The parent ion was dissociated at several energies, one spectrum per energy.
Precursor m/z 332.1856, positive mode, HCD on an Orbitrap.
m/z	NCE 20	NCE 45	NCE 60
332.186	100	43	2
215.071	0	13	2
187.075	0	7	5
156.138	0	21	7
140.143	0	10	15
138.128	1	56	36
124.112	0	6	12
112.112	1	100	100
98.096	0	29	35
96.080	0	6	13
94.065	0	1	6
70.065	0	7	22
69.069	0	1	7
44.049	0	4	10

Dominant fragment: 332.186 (C19H26NO4+) at low energy, 112.112 (C7H14N+) at high energy.
{"adduct": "[M+H]+", "fragments": "215.071 C13H11O3+, 156.138 C9H18NO+, 140.143 C9H18N+, 138.128 C9H16N+, 124.112 C8H14N+, 112.112 C7H14N+, 98.096 C6H12N+, 96.080 C6H10N+", "formula": "C19H25NO4", "smiles": "Cc1cc(=O)oc2cc(OCC(O)CN3CCC(C)CC3)ccc12", "name": "7-[2-hydroxy-3-(4-methyl-1-piperidinyl)propoxy]-4-methyl-2H-chromen-2-one"}
